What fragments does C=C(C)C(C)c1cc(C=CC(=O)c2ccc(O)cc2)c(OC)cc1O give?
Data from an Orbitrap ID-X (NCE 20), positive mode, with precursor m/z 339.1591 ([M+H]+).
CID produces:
| m/z | rel. int. | ion |
|---|---|---|
| 121.028 | 504 | C7H5O2+ |
| 219.102 | 25 |  |
| 245.117 | 82 | C15H17O3+ |
| 271.097 | 29 | C16H15O4+ |
| 297.149 | 202 | C19H21O3+ |
| 339.159 | 999 | C21H23O4+ |
